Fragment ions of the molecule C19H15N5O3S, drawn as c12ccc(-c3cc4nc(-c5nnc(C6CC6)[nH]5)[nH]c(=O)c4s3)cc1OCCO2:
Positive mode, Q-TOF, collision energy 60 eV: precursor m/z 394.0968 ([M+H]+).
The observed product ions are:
107.061:6 136.052:4 148.022:4 173.060:13 176.017:6 188.017:4 188.071:6 204.012:30 213.013:5[C11H5N2OS+] 215.029:4[C11H7N2OS+] 216.013:8 229.007:20[C11H5N2O2S+] 231.023:5[C11H7N2O2S+] 256.017:5 256.054:5 284.061:33 285.033:5[C14H9N2O3S+] 295.066:8 310.069:9 338.072:100[C16H12N5O2S+]
CCS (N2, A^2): 199.2
